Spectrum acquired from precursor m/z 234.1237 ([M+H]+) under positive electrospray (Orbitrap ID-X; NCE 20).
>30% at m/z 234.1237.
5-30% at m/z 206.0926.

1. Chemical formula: C12H15N3O2
2. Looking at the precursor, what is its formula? C12H16N3O2+
3. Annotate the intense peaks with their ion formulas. 206.0926 C10H12N3O2+
4. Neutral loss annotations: C2H4 (ethylene) to 206.0926
5. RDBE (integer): 7
6. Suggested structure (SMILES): CCc1cc(C(=O)O)c2c(C)nn(CC)c2n1
